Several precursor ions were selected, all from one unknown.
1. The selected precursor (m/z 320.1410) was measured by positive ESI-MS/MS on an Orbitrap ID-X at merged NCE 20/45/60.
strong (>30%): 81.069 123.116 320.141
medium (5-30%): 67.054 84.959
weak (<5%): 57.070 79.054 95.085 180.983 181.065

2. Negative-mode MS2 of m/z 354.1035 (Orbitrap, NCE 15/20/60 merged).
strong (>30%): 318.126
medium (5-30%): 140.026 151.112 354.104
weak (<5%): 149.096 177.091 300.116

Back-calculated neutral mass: 319.1337 from 320.1410 as [M+H]+, 319.1341 from 354.1035 as [M+Cl]-.
Empirical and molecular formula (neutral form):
C18H22ClNO2
Major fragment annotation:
from the [M+Cl]- precursor, 318.126 C18H21ClNO2-
SMILES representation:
Cc1c(Cl)cccc1NC(=O)C12CCC(C)(C(=O)C1)C2(C)C
Identified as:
N-(3-chloro-2-methylphenyl)-4,7,7-trimethyl-3-oxobicyclo[2.2.1]heptane-1-carboxamide
